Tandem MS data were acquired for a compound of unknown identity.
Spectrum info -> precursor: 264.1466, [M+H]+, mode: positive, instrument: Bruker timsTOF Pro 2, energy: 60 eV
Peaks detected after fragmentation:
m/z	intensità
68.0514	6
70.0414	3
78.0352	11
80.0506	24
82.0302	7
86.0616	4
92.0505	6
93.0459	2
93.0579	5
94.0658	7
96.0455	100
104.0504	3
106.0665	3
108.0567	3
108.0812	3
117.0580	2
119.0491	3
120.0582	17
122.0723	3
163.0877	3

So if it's [M+H]+, the molecule itself is 264.1466 - 1.0073 = 263.1393 Da.
We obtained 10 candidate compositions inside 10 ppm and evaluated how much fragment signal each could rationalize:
C9H18FN5O3 -0.2 ppm, 88%
C10H22N3O3P -2.1 ppm, 80%
C12H17N5O2 +4.2 ppm, 97%
The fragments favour C12H17N5O2 (+4.2 ppm; RDBE 7).
Interpreting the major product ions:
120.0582 C6H6N3+, loss of C6H12N2O2
96.0455 C5H6NO+, loss of C7H12N4O
94.0658 C6H8N+, loss of C6H10N4O2
93.0579 C6H7N+, loss of C6H11N4O2
92.0505 C6H6N+, loss of C6H12N4O2
82.0302 C4H4NO+, loss of C8H14N4O
80.0506 C5H6N+, loss of C7H12N4O2
78.0352 C5H4N+, loss of C7H14N4O2
68.0514 C4H6N+, loss of C8H12N4O2
Output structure COC1CC(c2ncn[nH]2)N(Cc2cc(C)no2)C1, formula C12H17N5O2.
Isomers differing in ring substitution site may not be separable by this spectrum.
